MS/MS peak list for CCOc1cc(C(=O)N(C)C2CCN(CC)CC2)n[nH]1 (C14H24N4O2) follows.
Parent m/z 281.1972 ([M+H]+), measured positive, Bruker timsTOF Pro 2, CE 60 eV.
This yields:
[139.0473,2], [112.1122,100] "C7H14N+", [111.0195,50] "C4H3N2O2+", [110.0968,12] "C7H12N+", [97.0888,9] "C6H11N+", [84.0812,76] "C5H10N+", [83.0866,2] "C6H11+", [82.0655,24] "C5H8N+", [69.0697,11] "C5H9+", [67.0548,3] "C5H7+"
